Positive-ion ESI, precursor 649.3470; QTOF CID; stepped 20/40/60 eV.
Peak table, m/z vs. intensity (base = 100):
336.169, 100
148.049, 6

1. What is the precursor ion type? [2M+Na]+
2. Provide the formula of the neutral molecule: C18H23N3O2
3. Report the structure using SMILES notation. CC(C)c1ccc(C(C)CC(=O)Nc2ccn(C)c(=O)n2)cc1
